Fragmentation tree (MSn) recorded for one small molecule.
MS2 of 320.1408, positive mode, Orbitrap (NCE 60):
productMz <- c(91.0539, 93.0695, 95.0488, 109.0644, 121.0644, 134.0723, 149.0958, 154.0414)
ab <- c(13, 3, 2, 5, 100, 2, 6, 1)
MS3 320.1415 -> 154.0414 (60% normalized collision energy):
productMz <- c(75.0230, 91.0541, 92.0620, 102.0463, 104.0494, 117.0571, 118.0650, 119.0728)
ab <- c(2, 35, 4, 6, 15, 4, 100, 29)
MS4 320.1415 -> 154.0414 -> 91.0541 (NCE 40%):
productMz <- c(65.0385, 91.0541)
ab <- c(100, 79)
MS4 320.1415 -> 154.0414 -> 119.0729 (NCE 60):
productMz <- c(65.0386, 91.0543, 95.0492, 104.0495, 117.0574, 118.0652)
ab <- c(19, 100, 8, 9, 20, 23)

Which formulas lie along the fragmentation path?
C18H23ClNO2+ -(C10H14O2)-> C8H9ClN+ -(CH2ClN)-> C7H7+
C18H23ClNO2+ -(C10H14O2)-> C8H9ClN+ -(Cl)-> C8H9N+
ADDUCT	[M+H]+
FORMULA	C18H22ClNO2
SMILES	CCC(NCC(O)c1ccc(Cl)cc1)c1ccc(OC)cc1
